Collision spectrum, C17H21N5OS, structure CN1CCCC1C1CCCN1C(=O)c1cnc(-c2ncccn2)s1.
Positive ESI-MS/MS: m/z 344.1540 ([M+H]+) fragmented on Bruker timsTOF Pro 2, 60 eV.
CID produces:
190.008 (27, C8H4N3OS+), 181.135 (3, C10H17N2O+), 164.029 (26, C7H6N3S+), 162.013 (100, C7H4N3S+), 120.056 (5), 110.097 (3, C7H12N+), 84.081 (11, C5H10N+), 79.055 (4, C6H7+)
